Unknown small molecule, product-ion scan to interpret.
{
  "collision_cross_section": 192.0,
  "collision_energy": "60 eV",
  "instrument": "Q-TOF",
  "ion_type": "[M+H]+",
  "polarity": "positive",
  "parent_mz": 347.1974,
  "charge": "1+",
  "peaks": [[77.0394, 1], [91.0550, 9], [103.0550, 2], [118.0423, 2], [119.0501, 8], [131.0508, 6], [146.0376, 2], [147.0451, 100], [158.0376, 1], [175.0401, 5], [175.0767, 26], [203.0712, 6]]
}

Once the [M+H]+ adduct is accounted for, M = 347.1974 - 1.0073 = 346.1901 Da.
Accurate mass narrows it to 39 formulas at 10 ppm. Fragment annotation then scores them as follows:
C19H26N2O4 +2.5 ppm, 93%
C9H24F2N8O4 +3.7 ppm, 22%
C13H27N6O3P +5.5 ppm, 22%
C24H26O2 -9.1 ppm, 90%
C15H28FN4O2P -9.4 ppm, 22%
Alternative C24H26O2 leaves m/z 175.0401 unexplained; C19H26N2O4 annotates it as C10H7O3+.
Fragment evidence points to C19H26N2O4; deviation +2.5 ppm, 8 rings plus double bonds.
Identify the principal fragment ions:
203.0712 C12H11O3+, loss of C7H16N2O
175.0767 C11H11O2+, loss of C8H16N2O2
175.0401 C10H7O3+, loss of C9H20N2O
147.0451 C9H7O2+, loss of C10H20N2O2
131.0508 C9H7O+, loss of C10H20N2O3
119.0501 C8H7O+, loss of C11H20N2O3
91.0550 C7H7+, loss of C12H20N2O4; benzyl/tropylium
Best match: 6-ethoxy-N-[2-(morpholin-4-yl)propyl]-2H-chromene-3-carboxamide (C19H26N2O4), SMILES CCOc1ccc2c(c1)C=C(C(=O)NCC(C)N1CCOCC1)CO2
Any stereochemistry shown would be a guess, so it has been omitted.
